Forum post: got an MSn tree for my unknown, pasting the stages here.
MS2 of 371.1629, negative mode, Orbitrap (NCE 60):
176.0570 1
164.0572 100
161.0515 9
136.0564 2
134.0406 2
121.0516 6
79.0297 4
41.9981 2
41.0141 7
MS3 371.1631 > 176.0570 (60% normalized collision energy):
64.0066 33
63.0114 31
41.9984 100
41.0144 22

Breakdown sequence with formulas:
C18H20FN6O2- -(C11H14FNO)-> C7H6N5O-
Q: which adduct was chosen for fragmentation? [M-H]-
Q: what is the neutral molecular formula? C18H21FN6O2
Proposed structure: Cn1ncc2c(=O)[nH]c(NCC(c3ccc(F)cc3)N3CCOCC3)nc21
